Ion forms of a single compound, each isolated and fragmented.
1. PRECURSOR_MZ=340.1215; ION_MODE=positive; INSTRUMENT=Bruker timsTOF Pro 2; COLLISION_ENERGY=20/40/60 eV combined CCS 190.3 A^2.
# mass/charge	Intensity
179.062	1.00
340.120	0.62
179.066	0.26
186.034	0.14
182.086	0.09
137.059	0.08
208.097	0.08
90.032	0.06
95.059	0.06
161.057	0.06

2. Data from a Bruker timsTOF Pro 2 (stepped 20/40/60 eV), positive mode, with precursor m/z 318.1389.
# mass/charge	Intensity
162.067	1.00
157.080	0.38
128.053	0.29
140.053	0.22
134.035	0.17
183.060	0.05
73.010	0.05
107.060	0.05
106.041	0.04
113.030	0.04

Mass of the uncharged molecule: 317.1323 from 340.1215 as [M+Na]+, 317.1316 from 318.1389 as [M+H]+.
FORMULA: C15H19N5OS
FRAGMENTS: from the [M+Na]+ precursor, 179.062 C7H12N2NaS+; 137.059 C6H7N3O+; 90.032 C4H5NNa+
SMILES: Cc1cnc(C(C)CNC(=O)Nc2cnc(C3CC3)nc2)s1
